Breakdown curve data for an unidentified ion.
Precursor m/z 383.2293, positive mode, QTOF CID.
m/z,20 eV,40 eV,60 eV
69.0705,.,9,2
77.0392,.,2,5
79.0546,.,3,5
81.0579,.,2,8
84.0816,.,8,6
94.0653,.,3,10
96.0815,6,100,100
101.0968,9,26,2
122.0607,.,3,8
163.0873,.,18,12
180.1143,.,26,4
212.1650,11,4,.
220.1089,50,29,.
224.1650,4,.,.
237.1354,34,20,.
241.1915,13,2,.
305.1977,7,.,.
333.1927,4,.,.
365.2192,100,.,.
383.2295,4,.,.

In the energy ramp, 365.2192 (C18H29N4O4+) starts as the base peak and 96.0815 (C6H10N+) ends as it.
{"adduct": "[M+H]+", "formula": "C18H30N4O5", "name": "N-({4-hydroxy-1-[2-(4-methyl-1,2,5-oxadiazol-3-yl)acetyl]piperidin-4-yl}methyl)-2-methoxy-4-methylpentanamide", "smiles": "COC(CC(C)C)C(=O)NCC1(O)CCN(C(=O)Cc2nonc2C)CC1"}
